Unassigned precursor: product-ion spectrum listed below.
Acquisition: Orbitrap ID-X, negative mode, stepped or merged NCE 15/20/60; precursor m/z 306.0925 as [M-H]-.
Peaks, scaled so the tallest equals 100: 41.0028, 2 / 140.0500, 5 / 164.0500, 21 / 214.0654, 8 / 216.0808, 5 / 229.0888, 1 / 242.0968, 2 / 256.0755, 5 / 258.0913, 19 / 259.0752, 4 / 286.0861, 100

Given [M-H]-, one obtains M = 306.0925 + 1.0073 = 307.0998 Da.
Searched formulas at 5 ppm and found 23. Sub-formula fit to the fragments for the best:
C11H15F6NO2 -3.0 ppm, 97%
C19H14FNO2 -3.5 ppm, 100%
C10H16F2N5O2P -3.9 ppm, 100%
Coverage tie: C19H14FNO2 and C10H16F2N5O2P. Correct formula C19H14FNO2, mass error -3.5 ppm, RDBE 13.
Working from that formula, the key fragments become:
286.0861 C19H12NO2-, loss of hydrogen fluoride (FH)
258.0913 C18H12NO-, loss of CHFO
216.0808 C16H10N-, loss of C3H3FO2
214.0654 C16H8N-, loss of C3H5FO2
140.0500 C10H6N-, loss of C9H7FO2
These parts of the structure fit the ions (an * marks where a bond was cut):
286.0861 *c1cc(C#Cc2ccccc2CC#N)ccc1CCC(=O)O
216.0808 *c1ccc(C#Cc2ccccc2CC#N)cc1*
214.0654 *c1ccc(C#Cc2ccccc2CC#N)cc1*
140.0500 *C#Cc1ccccc1CC#N
Hence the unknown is c1cccc(C#Cc2ccc(CCC(=O)O)c(F)c2)c1CC#N, corresponding to C19H14FNO2.
